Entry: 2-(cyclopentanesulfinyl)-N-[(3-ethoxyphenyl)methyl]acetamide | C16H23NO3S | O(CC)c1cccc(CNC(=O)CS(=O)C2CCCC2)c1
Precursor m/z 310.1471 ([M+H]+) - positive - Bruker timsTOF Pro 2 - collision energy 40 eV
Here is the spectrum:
| m/z | rel. int. | ion |
|---|---|---|
| 77.0391 | 5 | C6H5+ |
| 79.0547 | 13 | C6H7+ |
| 91.0550 | 14 | C7H7+ |
| 105.0704 | 3 | C8H9+ |
| 107.0498 | 30 | C7H7O+ |
| 107.0860 | 2 | C8H11+ |
| 121.0654 | 3 | C8H9O+ |
| 135.0814 | 100 | C9H11O+ |
Ion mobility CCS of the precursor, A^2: 172.5
